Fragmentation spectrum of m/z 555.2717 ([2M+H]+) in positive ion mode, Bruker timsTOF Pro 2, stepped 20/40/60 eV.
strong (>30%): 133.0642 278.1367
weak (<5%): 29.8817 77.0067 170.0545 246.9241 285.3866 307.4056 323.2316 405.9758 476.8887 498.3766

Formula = C15H19NO4
Fragments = 278.1367 C15H20NO4+; 133.0642 C9H9O+
Rdbe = 7
Smiles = Cc1cc(C)cc(C(=O)N2CCOC(CC(=O)O)C2)c1
